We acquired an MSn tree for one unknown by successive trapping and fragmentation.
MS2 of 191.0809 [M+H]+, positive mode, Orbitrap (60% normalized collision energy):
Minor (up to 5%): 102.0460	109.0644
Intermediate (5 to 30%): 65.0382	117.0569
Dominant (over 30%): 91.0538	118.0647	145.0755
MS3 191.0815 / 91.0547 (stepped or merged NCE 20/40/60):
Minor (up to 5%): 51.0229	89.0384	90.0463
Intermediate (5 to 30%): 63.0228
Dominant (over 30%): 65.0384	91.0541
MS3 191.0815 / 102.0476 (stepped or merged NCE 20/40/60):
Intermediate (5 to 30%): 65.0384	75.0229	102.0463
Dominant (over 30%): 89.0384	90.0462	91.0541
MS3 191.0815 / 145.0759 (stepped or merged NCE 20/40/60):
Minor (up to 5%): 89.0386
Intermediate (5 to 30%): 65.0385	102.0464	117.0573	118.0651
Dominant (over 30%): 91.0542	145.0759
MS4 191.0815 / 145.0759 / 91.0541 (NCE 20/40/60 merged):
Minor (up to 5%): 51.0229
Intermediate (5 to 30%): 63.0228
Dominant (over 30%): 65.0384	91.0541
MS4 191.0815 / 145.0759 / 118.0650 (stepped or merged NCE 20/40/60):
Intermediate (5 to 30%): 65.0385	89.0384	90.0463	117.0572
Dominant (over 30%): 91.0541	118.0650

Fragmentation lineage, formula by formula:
C10H11N2O2+, minus CH2O2 gives C9H9N2+, minus C2H2N2 gives C7H7+
C10H11N2O2+, minus CH2O2 gives C9H9N2+, minus CHN gives C8H8N+
formula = C10H10N2O2
smiles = Cn1nc(CC(=O)O)c2ccccc21
